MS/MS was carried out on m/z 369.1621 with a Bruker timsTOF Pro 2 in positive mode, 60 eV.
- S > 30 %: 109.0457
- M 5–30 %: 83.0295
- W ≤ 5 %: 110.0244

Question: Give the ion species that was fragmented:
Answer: [M+H]+
Question: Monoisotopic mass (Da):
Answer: 368.1536
Question: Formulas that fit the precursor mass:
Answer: C21H21FN2O3 (+3.3 ppm), C16H24N4O4S (+8.1 ppm), C13H29ClN6S2 (-9.6 ppm); 81 CHNOPSFCl formulas within 10 ppm
Question: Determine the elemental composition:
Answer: C21H21FN2O3
Question: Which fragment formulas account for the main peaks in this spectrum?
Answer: 109.0457 C7H6F+
Question: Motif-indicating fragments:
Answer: 109.0457 = fluorobenzyl
Question: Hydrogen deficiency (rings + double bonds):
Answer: 12
Question: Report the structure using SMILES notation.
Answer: O=C1C2C3C=CC(C3)C2C(=O)N1CC(=O)N(Cc1ccc(F)cc1)C1CC1
